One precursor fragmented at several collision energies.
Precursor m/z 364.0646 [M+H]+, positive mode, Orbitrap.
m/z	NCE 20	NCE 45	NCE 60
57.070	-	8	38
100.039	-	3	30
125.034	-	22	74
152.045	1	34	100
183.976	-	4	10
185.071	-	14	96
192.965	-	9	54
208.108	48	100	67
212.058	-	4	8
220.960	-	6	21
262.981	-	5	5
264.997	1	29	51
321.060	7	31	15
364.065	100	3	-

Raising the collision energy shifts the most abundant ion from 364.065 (C16H19BrN3O2+) to 152.045 (C6H6N3O2+).
Question: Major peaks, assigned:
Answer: 321.060 C15H18BrN2O+; 264.997 C11H10BrN2O+; 220.960 C10H6BrO+; 208.108 C10H14N3O2+; 192.965 C9H6Br+; 185.071 C11H9N2O+; 152.045 C6H6N3O2+; 125.034 C5H5N2O2+
Question: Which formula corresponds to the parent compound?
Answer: C16H18BrN3O2
Question: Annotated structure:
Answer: CC(C)CN1CC2=C(C1=O)C(c1ccc(Br)cc1)NC(=O)N2
